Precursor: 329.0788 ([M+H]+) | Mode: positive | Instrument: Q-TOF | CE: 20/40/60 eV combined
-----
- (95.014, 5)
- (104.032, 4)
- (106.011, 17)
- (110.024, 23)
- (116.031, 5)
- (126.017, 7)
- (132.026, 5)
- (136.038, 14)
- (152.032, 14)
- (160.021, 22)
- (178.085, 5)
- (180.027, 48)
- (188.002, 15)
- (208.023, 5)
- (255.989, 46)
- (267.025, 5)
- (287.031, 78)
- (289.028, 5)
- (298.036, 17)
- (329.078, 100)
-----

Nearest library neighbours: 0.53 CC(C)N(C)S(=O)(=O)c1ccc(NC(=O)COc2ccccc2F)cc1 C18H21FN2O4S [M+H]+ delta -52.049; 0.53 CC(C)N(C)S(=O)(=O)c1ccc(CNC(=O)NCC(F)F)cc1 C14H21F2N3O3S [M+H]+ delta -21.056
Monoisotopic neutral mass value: 328.0705
Candidate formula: C11H15F3N2O4S
Determine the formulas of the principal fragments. 298.036 C10H11F3NO4S+, 287.031 C8H10F3N2O4S+, 255.989 C7H5F3NO4S+, 188.002 C6H6NO4S+, 152.032 C5H5F3NO+, 136.038 C5H5F3N+, 126.017 C3H3F3NO+, 106.011 C3H2F2NO+
Neutral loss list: CH5N (methylamine) to 298.036, C3H6 (propene) to 287.031
Structure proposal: CCCN(CC(F)(F)F)C(=O)c1ccc(S(=O)(=O)NC)o1
